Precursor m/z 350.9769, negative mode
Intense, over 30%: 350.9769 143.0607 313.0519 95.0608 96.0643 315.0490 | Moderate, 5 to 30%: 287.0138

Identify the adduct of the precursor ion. [M-H]-. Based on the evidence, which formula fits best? C15H10Cl2N2O2S. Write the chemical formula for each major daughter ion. 143.0607 C9H7N2-. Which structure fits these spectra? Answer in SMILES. O=S(=O)(Nc1cccc2cccnc12)c1ccc(Cl)c(Cl)c1. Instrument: Orbitrap ID-X. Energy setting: stepped or merged NCE 20/45/60.
